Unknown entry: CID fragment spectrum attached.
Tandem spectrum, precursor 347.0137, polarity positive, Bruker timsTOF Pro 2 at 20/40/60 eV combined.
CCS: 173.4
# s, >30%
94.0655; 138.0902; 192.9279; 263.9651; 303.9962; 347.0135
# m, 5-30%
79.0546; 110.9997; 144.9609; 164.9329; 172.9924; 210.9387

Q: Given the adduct [M+H]+, what is the neutral mass? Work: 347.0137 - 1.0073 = 346.0064 Da.
Against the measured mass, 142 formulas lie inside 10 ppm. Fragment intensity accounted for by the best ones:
C9H13Cl2FN4O3S -1.5 ppm, 100%
C12H12Cl2N4O2S +1.8 ppm, 100%
C9H11N6O3PS2 -2.1 ppm, 100%
The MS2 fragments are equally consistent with C12H12Cl2N4O2S and with C9H11N6O3PS2; C12H12Cl2N4O2S is the formula (+1.8 ppm, RDBE 8).
Subformula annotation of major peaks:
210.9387 C6H5Cl2O2S+, loss of C6H8N4
192.9279 C6H3Cl2OS+, loss of C6H10N4O
164.9329 C5H3Cl2S+, loss of C7H10N4O2
144.9609 C6H3Cl2+, loss of C6H10N4O2S
110.9997 C6H4Cl+, loss of C6H9ClN4O2S
Match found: C12H12Cl2N4O2S / CC(c1nnnn1C1CC1)S(=O)(=O)c1ccc(Cl)c(Cl)c1
